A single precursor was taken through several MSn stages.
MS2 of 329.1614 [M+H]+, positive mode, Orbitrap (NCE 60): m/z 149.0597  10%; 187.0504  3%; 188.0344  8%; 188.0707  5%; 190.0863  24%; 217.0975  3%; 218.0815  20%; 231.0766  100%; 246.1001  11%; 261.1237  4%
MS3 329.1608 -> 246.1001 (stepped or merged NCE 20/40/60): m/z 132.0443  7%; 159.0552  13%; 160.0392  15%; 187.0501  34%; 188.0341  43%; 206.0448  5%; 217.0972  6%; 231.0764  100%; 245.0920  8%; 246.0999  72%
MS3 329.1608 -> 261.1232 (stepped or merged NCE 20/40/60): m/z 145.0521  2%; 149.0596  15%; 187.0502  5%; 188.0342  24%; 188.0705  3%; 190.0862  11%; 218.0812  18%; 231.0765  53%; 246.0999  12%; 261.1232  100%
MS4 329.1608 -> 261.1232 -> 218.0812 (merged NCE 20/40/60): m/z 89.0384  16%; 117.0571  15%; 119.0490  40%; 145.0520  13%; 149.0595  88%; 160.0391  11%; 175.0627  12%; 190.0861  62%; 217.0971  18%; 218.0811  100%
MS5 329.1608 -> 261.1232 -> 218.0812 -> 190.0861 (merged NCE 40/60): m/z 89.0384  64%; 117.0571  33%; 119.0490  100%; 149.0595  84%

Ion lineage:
C17H21N4O3+ -(C4H7N2)-> C13H14N2O3+
C17H21N4O3+ -(C3H4N2)-> C14H17N2O3+ -(C2H5N)-> C12H12NO3+ -(CO)-> C11H12NO2+
Q: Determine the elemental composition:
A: C17H20N4O3
Q: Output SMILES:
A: COc1ccc(OC)c2c1cc(C(=O)NCCn1ccnc1)n2C
